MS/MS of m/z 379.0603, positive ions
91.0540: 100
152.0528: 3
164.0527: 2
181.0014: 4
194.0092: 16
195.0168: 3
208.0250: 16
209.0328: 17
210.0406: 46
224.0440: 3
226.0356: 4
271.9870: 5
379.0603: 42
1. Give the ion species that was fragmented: [M+H]+
2. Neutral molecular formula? C17H18N2O2S3
3. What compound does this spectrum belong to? N-BENZYL-4-[4-(PROPAN-2-YL)-1,3-THIAZOL-2-YL]THIOPHENE-2-SULFONAMIDE
4. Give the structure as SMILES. CC(C)c1csc(-c2csc(S(=O)(=O)NCc3ccccc3)c2)n1
5. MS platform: Orbitrap ID-X
6. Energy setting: NCE 45
